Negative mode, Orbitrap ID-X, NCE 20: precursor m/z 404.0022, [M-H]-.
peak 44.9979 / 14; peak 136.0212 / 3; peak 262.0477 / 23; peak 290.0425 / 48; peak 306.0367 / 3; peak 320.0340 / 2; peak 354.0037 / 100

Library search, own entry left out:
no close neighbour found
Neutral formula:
C16H8F5NO4S
Interpret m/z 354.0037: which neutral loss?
CF2
Compound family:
Ethers
SMILES:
c1(Oc2ccc3c(c2C(F)F)C(O)C(F)(F)S3(=O)=O)cc(F)cc(C#N)c1
So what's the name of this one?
HIF-2alpha-IN-1
